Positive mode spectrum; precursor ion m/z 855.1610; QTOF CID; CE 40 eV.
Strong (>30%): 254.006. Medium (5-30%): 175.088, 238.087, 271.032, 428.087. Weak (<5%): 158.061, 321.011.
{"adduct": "[2M+H]+", "neutral_mass": "427.0773", "formula": "C19H17N5O3S2", "fragments": "175.088 C10H11N2O+; 158.061 C10H8NO+", "smiles": "s1c(NCc2ccco2)nnc1SCC(=O)Nc1cc(-c2ccc(C)cc2)no1"}
